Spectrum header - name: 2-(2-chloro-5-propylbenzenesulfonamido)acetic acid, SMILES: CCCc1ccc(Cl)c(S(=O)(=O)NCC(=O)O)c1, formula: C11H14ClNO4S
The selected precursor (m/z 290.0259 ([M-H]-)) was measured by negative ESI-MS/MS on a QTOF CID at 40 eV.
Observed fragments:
m/z  интенсивность
232.0208  1000
168.0583  463
132.0815  265
77.9658  218
98.9313  175
217.0095  147
135.0813  73
196.0434  70
103.0423  67
199.0439  64
63.9620  56
182.0416  42
202.9824  28
167.0060  27
153.0494  23
